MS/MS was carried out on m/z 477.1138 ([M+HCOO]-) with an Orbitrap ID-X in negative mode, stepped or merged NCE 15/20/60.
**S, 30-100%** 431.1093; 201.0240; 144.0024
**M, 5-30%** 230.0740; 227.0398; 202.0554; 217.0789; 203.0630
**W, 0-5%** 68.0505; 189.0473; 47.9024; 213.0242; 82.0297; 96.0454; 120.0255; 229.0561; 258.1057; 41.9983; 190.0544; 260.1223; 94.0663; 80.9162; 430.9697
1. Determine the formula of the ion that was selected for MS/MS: C22H20ClF2N4O4-
2. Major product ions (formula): 431.1093 C21H18ClF2N4O2-; 201.0240 C8H7ClFN2O-; 144.0024 C6H4ClFN-
3. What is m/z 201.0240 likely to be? C8H7ClFN2O-
4. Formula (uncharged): C21H19ClF2N4O2
5. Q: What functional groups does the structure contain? amide, lactam, tertiary amine, benzene ring, piperidine, aryl fluoride, aryl chloride
6. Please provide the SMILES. O=C(CN1CCC2(CC1)N=C(c1cccc(F)c1)C(=O)N2)Nc1ccc(F)c(Cl)c1
